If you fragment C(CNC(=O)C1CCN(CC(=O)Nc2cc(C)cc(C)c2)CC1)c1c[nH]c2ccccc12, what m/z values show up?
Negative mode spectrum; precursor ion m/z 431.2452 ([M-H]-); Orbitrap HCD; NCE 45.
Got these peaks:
282.161 | 100 [C17H20N3O-]
288.172 | 85 [C16H22N3O2-]
139.087 | 56 [C7H11N2O-]
431.247 | 30 [C26H31N4O2-]
120.081 | 28 [C8H10N-]
167.082 | 23 [C8H11N2O2-]
270.161 | 18 [C16H20N3O-]
310.156 | 8 [C18H20N3O2-]
41.998 | 7 [CNO-]
177.103 | 7 [C10H13N2O-]
252.126 | 6 [C16H16N2O-]
